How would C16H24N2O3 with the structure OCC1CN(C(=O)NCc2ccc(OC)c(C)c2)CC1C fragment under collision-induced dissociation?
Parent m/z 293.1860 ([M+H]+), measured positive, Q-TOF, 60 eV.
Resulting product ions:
above 30% of base peak at m/z 135.081 [C9H11O+] / 120.057 [C8H8O+] / 91.055 [C7H7+].
5-30% at m/z 119.050 [C8H7O+] / 105.070 [C8H9+] / 103.055 [C8H7+] / 92.062 [C7H8+] / 79.054 [C6H7+] / 77.039 [C6H5+] / 65.039 [C5H5+].
below 5% at m/z 105.034 [C7H5O+] / 81.070 [C6H9+].
